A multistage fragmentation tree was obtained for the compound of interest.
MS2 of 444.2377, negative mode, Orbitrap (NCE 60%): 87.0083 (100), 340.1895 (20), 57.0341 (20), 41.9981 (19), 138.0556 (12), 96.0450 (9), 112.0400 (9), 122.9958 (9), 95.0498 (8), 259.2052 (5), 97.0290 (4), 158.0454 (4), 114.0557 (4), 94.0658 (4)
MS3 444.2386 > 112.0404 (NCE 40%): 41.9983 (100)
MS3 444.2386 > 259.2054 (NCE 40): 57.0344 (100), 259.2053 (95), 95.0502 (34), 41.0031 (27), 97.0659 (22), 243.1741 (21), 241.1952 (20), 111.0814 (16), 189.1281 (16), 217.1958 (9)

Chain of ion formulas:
C25H34NO6- -(C20H28O4)-> C5H6NO2-
C25H34NO6- -(C7H7NO5)-> C18H27O-
What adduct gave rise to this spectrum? [M-H]-
Chemical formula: C25H35NO6
What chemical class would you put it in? Sesquiterpenoids
Suggested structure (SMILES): CC=C(C)C1C=CC2CC(C)CC(C)C2C1C(O)=C1C(=O)NC(CC(C)(O)C(=O)O)C1=O
Genus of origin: Chaetomium
